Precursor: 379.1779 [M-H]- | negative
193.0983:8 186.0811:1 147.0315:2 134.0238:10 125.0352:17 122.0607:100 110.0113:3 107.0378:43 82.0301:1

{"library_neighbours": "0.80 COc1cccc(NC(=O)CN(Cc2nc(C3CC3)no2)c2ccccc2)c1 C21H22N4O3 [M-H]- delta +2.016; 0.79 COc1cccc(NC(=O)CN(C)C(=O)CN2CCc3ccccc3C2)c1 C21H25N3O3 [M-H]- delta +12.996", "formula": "C21H24N4O3", "precursor_ion": "C21H23N4O3-", "smiles": "CCc1ccc(-c2noc(CN(C)CC(=O)Nc3cccc(OC)c3)n2)cc1", "name": "2-({[3-(4-ethylphenyl)-1,2,4-oxadiazol-5-yl]methyl}(methyl)amino)-N-(3-methoxyphenyl)acetamide", "instrument": "Bruker timsTOF Pro 2", "collision_energy": "40 eV", "ccs": "209.5"}
